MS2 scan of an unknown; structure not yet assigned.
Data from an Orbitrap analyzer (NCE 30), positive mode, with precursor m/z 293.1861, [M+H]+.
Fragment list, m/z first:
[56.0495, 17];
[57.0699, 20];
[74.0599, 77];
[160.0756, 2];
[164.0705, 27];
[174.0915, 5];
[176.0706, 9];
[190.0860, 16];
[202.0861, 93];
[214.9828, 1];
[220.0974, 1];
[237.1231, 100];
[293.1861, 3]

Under [M+H]+, neutral M equals 293.1861 - 1.0073 = 292.1788 Da.
6 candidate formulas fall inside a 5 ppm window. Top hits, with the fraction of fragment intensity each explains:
C16H24N2O3 +0.4 ppm, 74%
C11H25ClN6O +3.4 ppm, 58%
C10H25N6O2P +4.0 ppm, 62%
The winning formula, C16H24N2O3, shows a +0.4 ppm deviation and RDBE 6.
Key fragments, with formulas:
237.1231 C12H17N2O3+, loss of butene (C4H8)
202.0861 C12H12NO2+, loss of C4H13NO
190.0860 C11H12NO2+, loss of C5H13NO
176.0706 C10H10NO2+, loss of C6H15NO
174.0915 C11H12NO+, loss of C5H13NO2
164.0705 C9H10NO2+, loss of C7H15NO
74.0599 C3H8NO+, loss of C13H17NO2
57.0699 C4H9+, loss of C12H16N2O3; butyl cation
56.0495 C3H6N+, loss of C13H19NO3
Which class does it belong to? Organoheterocyclic compounds > Quinolines and derivatives > Hydroquinolines
Thus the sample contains Carteolol (C16H24N2O3), drawn as CC(C)(C)NCC(O)COc1cccc2c1CCC(=O)N2.
